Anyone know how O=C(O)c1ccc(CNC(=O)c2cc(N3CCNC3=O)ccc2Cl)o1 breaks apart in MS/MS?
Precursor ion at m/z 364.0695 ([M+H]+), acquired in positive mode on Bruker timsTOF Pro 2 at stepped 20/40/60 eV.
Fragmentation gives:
strong (>30%): 125.024 [C6H5O3+] 223.028 [C10H8ClN2O2+] 346.059 [C16H13ClN3O4+]
medium (5-30%): 79.019 [C5H3O+] 97.029 [C5H5O2+] 117.058 [C8H7N+] 195.033 [C9H8ClN2O+] 221.012 [C10H6ClN2O2+]
CCS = 179.7
